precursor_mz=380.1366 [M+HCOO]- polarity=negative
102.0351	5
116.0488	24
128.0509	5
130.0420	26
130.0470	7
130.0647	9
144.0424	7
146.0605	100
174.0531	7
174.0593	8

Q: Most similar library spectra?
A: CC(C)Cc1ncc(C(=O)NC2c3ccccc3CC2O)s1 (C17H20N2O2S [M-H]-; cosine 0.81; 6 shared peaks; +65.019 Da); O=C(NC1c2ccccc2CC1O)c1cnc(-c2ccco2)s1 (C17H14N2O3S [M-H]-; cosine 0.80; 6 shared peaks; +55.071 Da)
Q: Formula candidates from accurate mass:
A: C18H17N5O2 (+0.5 ppm), C13H18ClN9 (+3.1 ppm), C8H23F2N7OS2 (+3.1 ppm), C13H23FN3O4P (-7.8 ppm), C15H27ClNO3P (-9.9 ppm); 48 CHNOPSFCl formulas within 10 ppm
Q: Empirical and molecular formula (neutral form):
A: C18H17N5O2
Q: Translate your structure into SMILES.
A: O=C(Nc1cnn(-c2ccccn2)c1)NC1c2ccccc2CC1O
Q: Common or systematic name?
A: 3-(2-hydroxy-2,3-dihydro-1H-inden-1-yl)-1-[1-(pyridin-2-yl)-1H-pyrazol-4-yl]urea
Q: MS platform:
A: Bruker timsTOF Pro 2
Q: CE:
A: 60 eV
Q: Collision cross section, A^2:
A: 195.5
